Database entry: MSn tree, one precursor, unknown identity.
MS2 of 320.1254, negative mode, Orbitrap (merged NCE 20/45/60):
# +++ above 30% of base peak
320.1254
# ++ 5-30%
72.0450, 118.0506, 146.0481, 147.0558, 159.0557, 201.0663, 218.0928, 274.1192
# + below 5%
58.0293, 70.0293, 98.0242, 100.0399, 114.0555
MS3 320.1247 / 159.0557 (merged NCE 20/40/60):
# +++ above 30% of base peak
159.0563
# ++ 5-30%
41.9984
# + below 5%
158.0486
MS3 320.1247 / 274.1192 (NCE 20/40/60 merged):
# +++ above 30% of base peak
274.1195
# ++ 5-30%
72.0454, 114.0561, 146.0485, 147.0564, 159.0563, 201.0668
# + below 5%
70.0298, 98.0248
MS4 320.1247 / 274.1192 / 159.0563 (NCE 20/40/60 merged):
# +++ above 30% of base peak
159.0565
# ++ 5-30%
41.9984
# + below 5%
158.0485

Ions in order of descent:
C15H18N3O5-, minus C6H11NO4 gives C9H7N2O-
C15H18N3O5-, minus CH2O2 gives C14H16N3O3-, minus C5H9NO2 gives C9H7N2O-
Precursor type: [M-H]-
Top-ranked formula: C15H19N3O5
Can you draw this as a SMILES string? CC(O)(CNC(=O)CCCc1ccc2[nH]c(=O)[nH]c2c1)C(=O)O
